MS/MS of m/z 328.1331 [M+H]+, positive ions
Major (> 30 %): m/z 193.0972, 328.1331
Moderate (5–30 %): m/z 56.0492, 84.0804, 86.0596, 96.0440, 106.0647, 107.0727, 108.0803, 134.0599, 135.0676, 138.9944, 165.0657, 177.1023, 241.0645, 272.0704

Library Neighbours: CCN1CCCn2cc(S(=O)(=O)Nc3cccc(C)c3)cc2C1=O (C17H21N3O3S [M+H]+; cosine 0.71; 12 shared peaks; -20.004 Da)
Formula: C14H21N3O4S
Precursor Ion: C14H22N3O4S+
Neutral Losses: C4H9NO (morpholine) to 241.0645
Smiles: CCN1CCCn2cc(S(=O)(=O)N3CCOCC3)cc2C1=O
Name: 2-ETHYL-8-(MORPHOLINE-4-SULFONYL)-1H,2H,3H,4H,5H-PYRROLO[1,2-A][1,4]DIAZEPIN-1-ONE
Instrument: Orbitrap ID-X
Collision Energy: NCE 60%
